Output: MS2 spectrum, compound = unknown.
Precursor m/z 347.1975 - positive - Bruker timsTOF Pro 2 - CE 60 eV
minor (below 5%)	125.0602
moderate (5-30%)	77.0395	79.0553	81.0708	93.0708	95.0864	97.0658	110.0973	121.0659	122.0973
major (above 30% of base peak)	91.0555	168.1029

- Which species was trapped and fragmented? [M+H]+
- What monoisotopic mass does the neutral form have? 346.1893
- Parent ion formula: C19H27N2O4+
- Which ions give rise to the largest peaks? 168.1029 C9H14NO2+, 122.0973 C8H12N+, 110.0973 C7H12N+, 93.0708 C7H9+, 91.0555 C7H7+, 81.0708 C6H9+, 79.0553 C6H7+, 77.0395 C6H5+
- Deduce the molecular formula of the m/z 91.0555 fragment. C7H7+
- To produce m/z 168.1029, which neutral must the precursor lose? C10H13NO2
- Any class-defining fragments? 91.0555 = benzyl/tropylium; 77.0395 = phenyl
- From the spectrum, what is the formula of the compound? C19H26N2O4
- Number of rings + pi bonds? 8
- Functional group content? carboxylic acid, amide, methoxy, tertiary amine, benzene ring, pyrrolidine
- What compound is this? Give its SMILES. COc1ccccc1CN(C)C(=O)CN1CC2CCCC2(C(=O)O)C1
